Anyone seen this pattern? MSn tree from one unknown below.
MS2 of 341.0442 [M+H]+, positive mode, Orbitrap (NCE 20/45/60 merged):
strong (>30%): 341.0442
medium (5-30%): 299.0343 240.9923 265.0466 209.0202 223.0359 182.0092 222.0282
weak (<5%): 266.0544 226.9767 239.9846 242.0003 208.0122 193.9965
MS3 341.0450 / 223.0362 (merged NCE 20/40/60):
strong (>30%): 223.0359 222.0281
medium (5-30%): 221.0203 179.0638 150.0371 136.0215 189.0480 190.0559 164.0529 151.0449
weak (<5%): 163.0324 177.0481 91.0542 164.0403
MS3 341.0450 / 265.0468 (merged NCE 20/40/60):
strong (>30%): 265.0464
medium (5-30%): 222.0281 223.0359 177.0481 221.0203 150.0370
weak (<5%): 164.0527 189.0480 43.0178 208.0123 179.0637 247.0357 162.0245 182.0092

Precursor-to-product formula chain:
C14H17N2O2S3+, minus C4H6O2S gives C10H11N2S2+
1. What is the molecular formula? C14H16N2O2S3
2. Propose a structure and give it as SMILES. CC(=O)CSc1nc(SCC(C)=O)c2c(C)c(C)sc2n1
3. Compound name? 1-({5,6-dimethyl-2-[(2-oxopropyl)sulfanyl]thieno[2,3-d]pyrimidin-4-yl}sulfanyl)acetone
